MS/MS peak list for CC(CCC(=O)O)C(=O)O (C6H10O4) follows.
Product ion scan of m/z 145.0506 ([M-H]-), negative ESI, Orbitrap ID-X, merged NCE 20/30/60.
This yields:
41.0029	3	C2HO-
55.0184	3	C3H3O-
83.0498	16	C5H7O-
101.0603	100	C5H9O2-
127.0396	7	C6H7O3-
145.0502	28	C6H9O4-
